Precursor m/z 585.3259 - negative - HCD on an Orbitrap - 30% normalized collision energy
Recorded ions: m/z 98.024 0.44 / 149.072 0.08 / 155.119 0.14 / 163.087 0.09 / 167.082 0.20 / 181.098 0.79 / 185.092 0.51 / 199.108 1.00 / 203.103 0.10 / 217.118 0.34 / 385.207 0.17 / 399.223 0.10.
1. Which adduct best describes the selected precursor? [M-H]-
2. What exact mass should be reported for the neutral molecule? 586.3326
3. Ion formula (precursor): C26H45N6O9-
4. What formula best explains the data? C26H46N6O9
5. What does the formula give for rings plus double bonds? 7
6. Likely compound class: Macrolactams
7. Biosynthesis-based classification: Amino acids and Peptides / Oligopeptides / Cyclic peptides
8. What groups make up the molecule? lactam
9. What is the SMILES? O=C1CCC(=O)N(O)CCCCCNC(=O)CCC(=O)N(O)CCCCNC(=O)CCC(=O)N(O)CCCCCN1
10. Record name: desmethylenylnocardamine
11. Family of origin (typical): Streptomycetaceae
